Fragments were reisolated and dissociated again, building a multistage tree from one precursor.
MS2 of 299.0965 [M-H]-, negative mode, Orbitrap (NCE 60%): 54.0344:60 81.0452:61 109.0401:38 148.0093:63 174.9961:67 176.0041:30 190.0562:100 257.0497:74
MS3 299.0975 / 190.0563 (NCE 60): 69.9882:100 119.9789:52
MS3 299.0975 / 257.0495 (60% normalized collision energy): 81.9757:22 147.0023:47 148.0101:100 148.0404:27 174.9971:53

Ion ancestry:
C15H15N4OS-, minus C5H5N2O gives C10H10N2S-
C15H15N4OS-, minus C3H6 gives C12H9N4OS-
- Give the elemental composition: C15H16N4OS
- Annotated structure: CC1CCc2c(sc(NC(=O)c3ccn(C)n3)c2C#N)C1
